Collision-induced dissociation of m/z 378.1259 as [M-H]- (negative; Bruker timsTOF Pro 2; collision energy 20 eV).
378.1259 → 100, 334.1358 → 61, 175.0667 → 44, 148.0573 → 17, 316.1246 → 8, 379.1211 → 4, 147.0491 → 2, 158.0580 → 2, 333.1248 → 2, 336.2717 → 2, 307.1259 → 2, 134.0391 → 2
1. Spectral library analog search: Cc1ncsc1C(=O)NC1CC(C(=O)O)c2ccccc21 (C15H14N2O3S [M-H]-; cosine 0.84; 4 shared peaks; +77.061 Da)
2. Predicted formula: C21H18FN3O3
3. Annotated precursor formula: C21H17FN3O3-
4. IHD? 14
5. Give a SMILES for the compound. Cc1cc(F)ccc1-n1ccc(C(=O)N2Cc3ccccc3CC2C(=O)O)n1
